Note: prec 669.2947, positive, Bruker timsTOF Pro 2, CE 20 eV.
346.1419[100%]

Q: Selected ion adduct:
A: [2M+Na]+
Q: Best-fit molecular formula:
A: C20H21NO3
Q: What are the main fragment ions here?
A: 346.1419 C20H21NNaO3+
